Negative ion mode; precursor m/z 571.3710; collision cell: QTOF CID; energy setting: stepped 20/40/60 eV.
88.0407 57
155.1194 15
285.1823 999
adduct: [2M-H]-
formula: C14H26N2O4
fragments: 285.1823 C14H25N2O4-; 88.0407 C3H6NO2-
name: (2S)-2-[2-(2,6-dimethylmorpholin-4-yl)-3-methylbutanamido]propanoic acid
smiles: CC1CN(C(C(=O)NC(C)C(=O)O)C(C)C)CC(C)O1
